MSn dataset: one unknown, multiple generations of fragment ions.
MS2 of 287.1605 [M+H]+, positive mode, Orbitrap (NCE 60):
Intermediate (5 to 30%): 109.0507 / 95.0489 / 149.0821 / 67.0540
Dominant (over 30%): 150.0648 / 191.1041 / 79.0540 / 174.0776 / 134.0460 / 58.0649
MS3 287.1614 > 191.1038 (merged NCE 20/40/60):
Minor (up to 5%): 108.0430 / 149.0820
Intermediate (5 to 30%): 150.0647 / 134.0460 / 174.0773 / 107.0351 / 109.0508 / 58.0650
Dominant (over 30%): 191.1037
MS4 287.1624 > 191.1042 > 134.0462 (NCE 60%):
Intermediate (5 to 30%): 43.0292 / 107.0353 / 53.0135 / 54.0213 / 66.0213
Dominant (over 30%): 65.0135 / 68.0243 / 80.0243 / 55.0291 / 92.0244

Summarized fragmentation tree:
C14H19N6O+ -(C6H8O)-> C8H11N6+ -(C3H7N)-> C5H4N5+
Molecular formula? C14H18N6O
Assign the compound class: Cyclopentyl nucleosides
Best-matching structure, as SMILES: Nc1nc(NC2CC2)c2ncn(C3C=CC(CO)C3)c2n1
Best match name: abacavir
